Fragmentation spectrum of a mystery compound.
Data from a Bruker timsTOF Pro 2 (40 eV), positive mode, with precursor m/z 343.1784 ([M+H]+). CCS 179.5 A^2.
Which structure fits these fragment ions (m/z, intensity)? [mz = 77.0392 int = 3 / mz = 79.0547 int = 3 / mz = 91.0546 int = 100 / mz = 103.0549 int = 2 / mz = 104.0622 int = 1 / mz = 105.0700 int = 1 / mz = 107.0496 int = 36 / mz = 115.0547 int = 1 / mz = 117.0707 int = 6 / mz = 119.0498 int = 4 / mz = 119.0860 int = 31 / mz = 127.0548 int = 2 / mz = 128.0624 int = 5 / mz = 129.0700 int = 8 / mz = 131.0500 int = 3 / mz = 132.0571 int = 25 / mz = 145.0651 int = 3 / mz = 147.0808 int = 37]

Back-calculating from [M+H]+, 343.1784 - 1.0073 yields a neutral mass of 342.1711 Da.
Entry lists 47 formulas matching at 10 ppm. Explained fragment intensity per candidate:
C11H22N10OS +3.6 ppm, 100%
C13H20F2N8O -4.9 ppm, 100%
C18H22N4O3 +5.6 ppm, 100%
C23H22N2O -6.1 ppm, 100%
Fragment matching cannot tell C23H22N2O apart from C18H22N4O3; the correct formula is C18H22N4O3 (+5.6 ppm, RDBE 10).
Interpreting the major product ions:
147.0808 C10H11O+, loss of C8H12N4O2
132.0571 C7H6N3+, loss of C11H17NO3
129.0700 C10H9+, loss of C8H14N4O3
128.0624 C10H8+, loss of C8H15N4O3
119.0860 C9H11+, loss of C9H12N4O3
119.0498 C8H7O+, loss of C10H16N4O2
117.0707 C9H9+, loss of C9H14N4O3
107.0496 C7H7O+, loss of C11H16N4O2
91.0546 C7H7+, loss of C11H16N4O3; benzyl/tropylium
Pretty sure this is 5-[(3aS,6aS)-5-[(2-cyclopropoxyphenyl)methyl]-hexahydro-1H-furo[3,4-c]pyrrol-3a-yl]-1,3,4-oxadiazol-2-amine, C18H22N4O3, SMILES Nc1nnc(C23COCC2CN(Cc2ccccc2OC2CC2)C3)o1.
